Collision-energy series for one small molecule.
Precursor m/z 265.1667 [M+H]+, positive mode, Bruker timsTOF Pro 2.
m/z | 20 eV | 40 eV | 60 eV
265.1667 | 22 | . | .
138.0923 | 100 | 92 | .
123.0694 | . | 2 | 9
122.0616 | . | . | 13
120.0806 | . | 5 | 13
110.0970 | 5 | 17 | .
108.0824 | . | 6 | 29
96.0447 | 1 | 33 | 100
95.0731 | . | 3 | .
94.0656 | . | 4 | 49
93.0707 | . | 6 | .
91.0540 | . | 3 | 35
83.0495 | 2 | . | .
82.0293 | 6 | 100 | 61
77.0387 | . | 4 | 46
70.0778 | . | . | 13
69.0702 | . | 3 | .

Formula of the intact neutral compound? C13H20N4O2. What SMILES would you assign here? CC(C)(C)c1nc(Cn2cc(CCCO)nn2)co1.
